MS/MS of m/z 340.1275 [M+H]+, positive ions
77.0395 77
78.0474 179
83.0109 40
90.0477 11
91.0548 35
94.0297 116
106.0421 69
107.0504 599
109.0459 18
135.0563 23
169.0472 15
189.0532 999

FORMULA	C16H16F3N3O2
PRECURSOR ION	C16H17F3N3O2+
RDBE	9
NAME	2,4-dimethyl-N-{[4-(2,2,2-trifluoroethoxy)phenyl]methyl}pyrimidine-5-carboxamide
SMILES	Cc1ncc(C(=O)NCc2ccc(OCC(F)(F)F)cc2)c(C)n1
INSTRUMENT	Bruker timsTOF Pro 2
COLLISION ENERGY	60 eV
CCS	176.0
